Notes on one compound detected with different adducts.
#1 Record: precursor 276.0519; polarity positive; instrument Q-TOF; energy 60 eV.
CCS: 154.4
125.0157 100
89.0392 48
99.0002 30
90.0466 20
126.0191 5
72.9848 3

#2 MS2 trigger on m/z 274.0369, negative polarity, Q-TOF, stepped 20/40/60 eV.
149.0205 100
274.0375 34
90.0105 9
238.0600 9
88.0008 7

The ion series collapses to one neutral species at 275.0446 from 276.0519 as [M+H]+; 275.0442 from 274.0369 as [M-H]-.
Question: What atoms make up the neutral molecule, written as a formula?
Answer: C11H9ClF3N3
Question: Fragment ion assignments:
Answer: from the [M-H]- precursor, 238.0600 C11H7F3N3-
Question: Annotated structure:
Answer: FC(F)(F)c1c[nH]c(NCc2ccccc2Cl)n1
